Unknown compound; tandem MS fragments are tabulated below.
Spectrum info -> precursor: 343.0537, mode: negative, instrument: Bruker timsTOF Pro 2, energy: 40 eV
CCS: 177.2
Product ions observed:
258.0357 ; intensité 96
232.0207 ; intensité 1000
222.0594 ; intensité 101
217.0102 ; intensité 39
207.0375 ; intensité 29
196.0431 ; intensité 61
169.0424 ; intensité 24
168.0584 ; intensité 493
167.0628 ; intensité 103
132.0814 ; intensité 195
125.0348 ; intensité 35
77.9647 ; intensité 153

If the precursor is [M-H]-, then M = 343.0537 + 1.0073 = 344.0610 Da.
122 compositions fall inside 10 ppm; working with C14H17ClN2O4S (+3.5 ppm; RDBE 7).
Breaking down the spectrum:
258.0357 C11H13ClNO2S-, loss of C3H3NO2
232.0207 C9H11ClNO2S-, loss of C5H5NO2
222.0594 C11H12NO2S-, loss of C3H4ClNO2
217.0102 C9H10ClO2S-, loss of C5H6N2O2
196.0431 C9H10NO2S-, loss of C5H6ClNO2
125.0348 C5H5N2O2-, loss of C9H11ClO2S
77.9647 NO2S-, loss of C14H16ClNO2
Annotated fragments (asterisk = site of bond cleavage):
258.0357 *CC(*)NS(=O)(=O)c1cc(C(C)C)ccc1Cl
232.0207 *NS(=O)(=O)c1cc(C(C)C)ccc1Cl
217.0102 *S(=O)(=O)c1cc(C(C)C)ccc1Cl
196.0431 *NS(=O)(=O)c1cc(C(C)C)ccc1*
Best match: CC(C)c1ccc(Cl)c(S(=O)(=O)NC2CC(=O)N(C)C2=O)c1 [C14H17ClN2O4S]
